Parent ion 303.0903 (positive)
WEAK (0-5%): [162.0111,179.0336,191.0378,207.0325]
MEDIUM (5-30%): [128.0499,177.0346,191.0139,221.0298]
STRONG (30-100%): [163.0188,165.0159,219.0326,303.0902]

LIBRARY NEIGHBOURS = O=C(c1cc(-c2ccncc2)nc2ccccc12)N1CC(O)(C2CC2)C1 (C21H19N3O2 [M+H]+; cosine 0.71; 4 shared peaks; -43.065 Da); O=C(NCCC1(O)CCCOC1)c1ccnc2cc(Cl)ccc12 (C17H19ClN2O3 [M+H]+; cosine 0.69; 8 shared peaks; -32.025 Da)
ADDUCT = [M+H]+
CANDIDATE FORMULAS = C9H14F4N4OS (+1.9 ppm), C16H15ClN2O2 (+2.7 ppm), C22H10N2 (-4.6 ppm), C11H12F6N2O (-7.8 ppm), C9H12ClFN8O (+7.8 ppm); 53 CHNOPSFCl formulas within 10 ppm
FORMULA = C16H15ClN2O2
FRAGMENTS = 219.0326 C11H8ClN2O+; 207.0325 C10H8ClN2O+; 128.0499 C9H6N+
SMILES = O=C(c1ccnc2cc(Cl)ccc12)N1CCC2(O)CC2C1
INSTRUMENT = Bruker timsTOF Pro 2
COLLISION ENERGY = stepped 20/40/60 eV
CCS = 170.9
